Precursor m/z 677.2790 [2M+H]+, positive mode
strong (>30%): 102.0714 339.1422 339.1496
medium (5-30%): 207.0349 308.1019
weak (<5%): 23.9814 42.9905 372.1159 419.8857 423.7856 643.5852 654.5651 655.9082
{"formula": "C16H17F3N4O", "smiles": "CNCC1CC(F)CN1C(=O)c1ccn(-c2c(F)cccc2F)n1", "instrument": "Bruker timsTOF Pro 2", "collision_energy": "stepped 20/40/60 eV", "ccs": "257.0"}
